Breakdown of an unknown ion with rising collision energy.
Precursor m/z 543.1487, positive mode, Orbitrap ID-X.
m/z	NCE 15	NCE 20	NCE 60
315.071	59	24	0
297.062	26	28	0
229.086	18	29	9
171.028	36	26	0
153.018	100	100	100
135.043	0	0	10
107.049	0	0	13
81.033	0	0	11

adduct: [M+H]+
fragments: 315.071 C13H15O9+; 297.062 C13H13O8+; 229.086 C14H13O3+; 171.028 C7H7O5+; 153.018 C7H5O4+; 107.049 C7H7O+; 81.033 C5H5O+
formula: C27H26O12
name: Resveratrol 4'-(6-galloylglucoside)
smiles: c1(OC2OC(COC(=O)c3cc(O)c(O)c(O)c3)C(O)C(O)C2O)ccc(C=Cc2cc(O)cc(O)c2)cc1
